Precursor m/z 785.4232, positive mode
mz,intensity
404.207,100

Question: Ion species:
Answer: [2M+Na]+
Question: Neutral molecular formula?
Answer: C21H27N5O2
Question: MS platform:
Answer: Bruker timsTOF Pro 2
Question: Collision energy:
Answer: 60 eV
